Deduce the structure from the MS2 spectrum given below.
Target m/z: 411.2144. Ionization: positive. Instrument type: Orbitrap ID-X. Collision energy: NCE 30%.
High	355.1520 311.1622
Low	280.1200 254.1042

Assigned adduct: [M+H]+. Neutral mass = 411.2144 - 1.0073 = 410.2071 Da.
At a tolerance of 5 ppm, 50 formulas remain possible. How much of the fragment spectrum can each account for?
C21H26N6O3 +1.2 ppm, 100%
C17H31FN2O8 +1.7 ppm, 100%
C21H34N2O2S2 +2.3 ppm, 100%
C19H31N4O4P -2.8 ppm, 100%
Tie-break: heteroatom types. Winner C21H26N6O3 (+1.2 ppm, RDBE 12); runner-up C17H31FN2O8 needs more element kinds.
Interpreting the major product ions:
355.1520 C17H19N6O3+, loss of butene (C4H8)
311.1622 C16H19N6O+, loss of C5H8O2 (Boc group as isobutene + CO2)
280.1200 C15H14N5O+, loss of C6H13NO2
Product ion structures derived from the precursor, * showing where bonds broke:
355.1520 *OC(=O)N(C)CCNc1ccc2ncc(-c3ccc(C(N)=O)cc3)n2n1
311.1622 *N(C)CCNc1ccc2ncc(-c3ccc(C(N)=O)cc3)n2n1
280.1200 *CCNc1ccc2ncc(-c3ccc(C(N)=O)cc3)n2n1
Note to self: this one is CN(CCNc1ccc2ncc(-c3ccc(C(N)=O)cc3)n2n1)C(=O)OC(C)(C)C, C21H26N6O3.
